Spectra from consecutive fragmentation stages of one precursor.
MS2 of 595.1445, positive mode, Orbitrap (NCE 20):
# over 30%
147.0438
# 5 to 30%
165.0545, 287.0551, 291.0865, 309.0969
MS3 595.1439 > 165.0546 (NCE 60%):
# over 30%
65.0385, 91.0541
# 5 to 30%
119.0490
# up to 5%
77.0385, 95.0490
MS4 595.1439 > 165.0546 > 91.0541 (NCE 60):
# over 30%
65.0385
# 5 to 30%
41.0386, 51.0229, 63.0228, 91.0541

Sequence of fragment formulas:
C30H27O13+ -(C21H18O10)-> C9H9O3+ -(C2H2O3)-> C7H7+
Determine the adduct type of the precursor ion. [M+H]+. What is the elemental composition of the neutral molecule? C30H26O13. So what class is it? Phenylpropanoids and polyketides > Flavonoids > Flavonoid glycosides. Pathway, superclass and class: Shikimates and Phenylpropanoids / Flavonoids. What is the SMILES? O=C(C=Cc1ccc(O)cc1)OCC1OC(Oc2c(-c3ccc(O)cc3)oc3cc(O)cc(O)c3c2=O)C(O)C(O)C1O. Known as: Tiliroside. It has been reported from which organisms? Quercus ilex, Phlomoides spectabilis, Pteridium aquilinum, Platanus orientalis, among others.
